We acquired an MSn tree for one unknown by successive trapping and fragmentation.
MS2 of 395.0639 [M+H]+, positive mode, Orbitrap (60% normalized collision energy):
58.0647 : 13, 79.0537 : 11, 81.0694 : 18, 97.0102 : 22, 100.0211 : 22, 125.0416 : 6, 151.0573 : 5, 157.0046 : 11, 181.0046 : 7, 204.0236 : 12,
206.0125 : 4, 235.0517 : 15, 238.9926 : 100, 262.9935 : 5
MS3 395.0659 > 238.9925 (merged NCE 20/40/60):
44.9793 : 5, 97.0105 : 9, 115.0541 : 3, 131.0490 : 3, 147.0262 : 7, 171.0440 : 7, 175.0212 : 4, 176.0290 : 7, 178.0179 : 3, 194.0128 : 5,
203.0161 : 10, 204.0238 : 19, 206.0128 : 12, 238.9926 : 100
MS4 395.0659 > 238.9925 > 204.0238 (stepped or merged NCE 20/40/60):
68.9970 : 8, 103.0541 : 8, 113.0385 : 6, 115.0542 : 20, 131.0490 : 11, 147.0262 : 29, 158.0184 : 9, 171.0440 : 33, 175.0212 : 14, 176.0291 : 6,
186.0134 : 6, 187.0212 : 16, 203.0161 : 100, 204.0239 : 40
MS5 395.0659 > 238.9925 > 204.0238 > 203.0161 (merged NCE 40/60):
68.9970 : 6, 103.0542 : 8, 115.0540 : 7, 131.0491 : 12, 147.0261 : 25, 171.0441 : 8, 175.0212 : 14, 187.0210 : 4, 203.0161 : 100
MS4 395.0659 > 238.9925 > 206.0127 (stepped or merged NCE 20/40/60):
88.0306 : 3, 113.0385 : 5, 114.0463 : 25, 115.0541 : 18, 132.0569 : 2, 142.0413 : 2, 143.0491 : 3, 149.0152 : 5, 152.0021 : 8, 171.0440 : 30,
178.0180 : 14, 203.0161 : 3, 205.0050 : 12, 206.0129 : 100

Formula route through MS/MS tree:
C18H20ClN2O2S2+ -(C7H12N2S)-> C11H8ClO2S+ -(Cl)-> C11H8O2S+ -(H)-> C11H7O2S+
C18H20ClN2O2S2+ -(C7H12N2S)-> C11H8ClO2S+ -(HS)-> C11H7ClO2+
{"formula": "C18H19ClN2O2S2", "smiles": "CC1(C)CC2(CC(c3cccs3)c3cc(Cl)c(O)cc3O2)NC(=S)N1"}
